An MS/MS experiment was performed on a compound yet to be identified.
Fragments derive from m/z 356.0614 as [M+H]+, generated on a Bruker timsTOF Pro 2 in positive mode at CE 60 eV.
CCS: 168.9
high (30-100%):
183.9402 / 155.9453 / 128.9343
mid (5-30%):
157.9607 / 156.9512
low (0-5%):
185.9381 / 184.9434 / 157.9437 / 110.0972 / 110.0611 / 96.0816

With [M+H]+ as the ion type, we get M = 356.0614 - 1.0073 = 355.0541.
Elemental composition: C14H18BrN3O3, +2.7 ppm, RDBE 7.
Taking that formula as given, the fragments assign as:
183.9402 C6H3BrNO+, loss of C8H16N2O2
157.9607 C5H5BrN+, loss of C9H14N2O3
155.9453 C5H3BrN+, loss of C9H16N2O3
110.0972 C7H12N+, loss of C7H7BrN2O3
Give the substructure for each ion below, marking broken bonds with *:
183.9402 *C(=O)c1ccncc1Br
157.9607 *c1ccncc1Br
155.9453 *c1ccncc1Br
Final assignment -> 2-[1-(3-bromopyridine-4-carbonyl)-3-hydroxypiperidin-3-yl]-N-methylacetamide, C14H18BrN3O3, c1(C(=O)N2CCCC(O)(CC(=O)NC)C2)ccncc1Br
Can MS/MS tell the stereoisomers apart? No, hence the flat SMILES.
